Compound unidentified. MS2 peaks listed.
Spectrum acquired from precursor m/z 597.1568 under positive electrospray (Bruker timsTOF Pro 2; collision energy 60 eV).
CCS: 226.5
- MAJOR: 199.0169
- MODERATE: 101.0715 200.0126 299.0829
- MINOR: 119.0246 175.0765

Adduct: [2M+H]+
Predicted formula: C11H14N4O4S
Please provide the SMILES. CS(=O)(=O)c1ccc(NC(=O)N2CCNC(=O)C2)cn1
Which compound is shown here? N-(6-methanesulfonylpyridin-3-yl)-3-oxopiperazine-1-carboxamide
